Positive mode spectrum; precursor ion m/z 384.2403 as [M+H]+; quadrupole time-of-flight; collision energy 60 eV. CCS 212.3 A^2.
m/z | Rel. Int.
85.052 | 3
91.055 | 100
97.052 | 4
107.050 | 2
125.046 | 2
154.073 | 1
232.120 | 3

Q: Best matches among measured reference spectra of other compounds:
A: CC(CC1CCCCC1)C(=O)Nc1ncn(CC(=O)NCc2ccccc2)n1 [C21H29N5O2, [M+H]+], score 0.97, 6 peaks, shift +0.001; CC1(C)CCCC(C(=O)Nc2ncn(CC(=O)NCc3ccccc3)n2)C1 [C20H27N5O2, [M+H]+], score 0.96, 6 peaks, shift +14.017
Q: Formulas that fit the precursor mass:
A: C16H32F3N5S (-0.1 ppm), C21H29N5O2 (+2.3 ppm), C16H30ClN9 (+4.6 ppm), C17H35ClFN3O3 (-5.4 ppm), C15H34FN5O3S (-9.4 ppm); 35 CHNOPSFCl formulas within 10 ppm
Q: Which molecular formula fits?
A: C21H29N5O2
Q: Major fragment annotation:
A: 97.052 C3H5N4+, 91.055 C7H7+, 85.052 C2H5N4+
Q: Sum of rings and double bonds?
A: 10
Q: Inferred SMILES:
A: CC1(C)CCCCC1CC(=O)Nc1ncn(CC(=O)NCc2ccccc2)n1
